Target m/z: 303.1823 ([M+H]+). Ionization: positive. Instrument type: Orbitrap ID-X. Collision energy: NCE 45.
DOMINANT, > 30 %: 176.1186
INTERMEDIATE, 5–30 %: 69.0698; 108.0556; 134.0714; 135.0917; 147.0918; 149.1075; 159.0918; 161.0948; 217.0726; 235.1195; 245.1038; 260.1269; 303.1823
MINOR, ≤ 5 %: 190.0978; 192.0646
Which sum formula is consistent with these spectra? C16H22N4O2
Assigned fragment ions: 245.1038 C12H13N4O2+, 235.1195 C11H15N4O2+, 176.1186 C10H14N3+, 159.0918 C10H11N2+, 147.0918 C9H11N2+
Interpret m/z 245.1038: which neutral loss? C4H10
What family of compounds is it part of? Carboxylic acids and derivatives / Amino acids, peptides, and analogues
Which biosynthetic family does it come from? Alkaloids > Histidine alkaloids
Structure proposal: C=CC(C)(C)c1[nH]cnc1C=C1NC(=O)C(C(C)C)NC1=O
So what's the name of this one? Aurantiamine
Family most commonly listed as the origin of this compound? Trichocomaceae
